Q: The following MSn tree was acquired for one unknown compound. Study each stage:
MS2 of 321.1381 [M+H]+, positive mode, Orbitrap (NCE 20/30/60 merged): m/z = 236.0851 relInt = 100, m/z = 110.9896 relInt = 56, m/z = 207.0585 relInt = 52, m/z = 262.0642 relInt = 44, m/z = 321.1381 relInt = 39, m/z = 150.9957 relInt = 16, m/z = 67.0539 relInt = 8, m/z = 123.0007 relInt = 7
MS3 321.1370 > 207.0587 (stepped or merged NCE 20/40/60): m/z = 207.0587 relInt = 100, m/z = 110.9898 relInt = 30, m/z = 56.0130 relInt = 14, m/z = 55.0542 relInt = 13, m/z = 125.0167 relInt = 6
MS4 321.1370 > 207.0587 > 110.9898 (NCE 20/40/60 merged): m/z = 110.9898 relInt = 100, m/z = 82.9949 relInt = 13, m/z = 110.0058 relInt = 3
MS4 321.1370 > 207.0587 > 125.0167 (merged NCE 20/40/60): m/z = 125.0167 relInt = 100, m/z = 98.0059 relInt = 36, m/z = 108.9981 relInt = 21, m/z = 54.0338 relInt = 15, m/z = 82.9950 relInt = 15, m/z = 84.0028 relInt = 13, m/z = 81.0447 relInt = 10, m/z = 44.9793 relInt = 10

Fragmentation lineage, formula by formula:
C15H21N4O2S+ -(C5H10N2O)-> C10H11N2OS+ -(C5H6O)-> C5H5N2S+
{"formula": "C15H20N4O2S", "smiles": "CC(C)NC(=O)N1CCCC(c2nnc(-c3cccs3)o2)C1"}
